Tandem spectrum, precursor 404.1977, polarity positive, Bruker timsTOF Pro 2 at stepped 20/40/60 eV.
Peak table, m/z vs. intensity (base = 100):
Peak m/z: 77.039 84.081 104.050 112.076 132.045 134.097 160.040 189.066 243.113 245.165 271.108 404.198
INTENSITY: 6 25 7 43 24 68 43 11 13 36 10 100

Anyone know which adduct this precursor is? [M+H]+. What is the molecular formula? C24H25N3O3. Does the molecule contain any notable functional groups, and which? amide; benzene ring; piperidine. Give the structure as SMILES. O=C(Cc1noc2ccccc12)N1CCC(C(=O)N2CCc3ccccc3C2)CC1.
